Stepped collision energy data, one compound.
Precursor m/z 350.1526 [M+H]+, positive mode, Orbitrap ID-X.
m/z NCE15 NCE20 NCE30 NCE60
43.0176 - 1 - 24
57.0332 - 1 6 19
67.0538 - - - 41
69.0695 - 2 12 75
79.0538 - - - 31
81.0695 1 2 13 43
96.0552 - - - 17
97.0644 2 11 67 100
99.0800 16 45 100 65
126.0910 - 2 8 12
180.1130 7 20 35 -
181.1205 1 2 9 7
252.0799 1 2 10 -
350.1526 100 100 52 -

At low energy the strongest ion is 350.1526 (C17H24N3O3S+), but at high energy 97.0644 (C6H9O+) outgrows it.
FORMULA: C17H23N3O3S
SMILES: C1COCCC1Cn1cc(NS(=O)(=O)c2cc(C)ccc2C)cn1
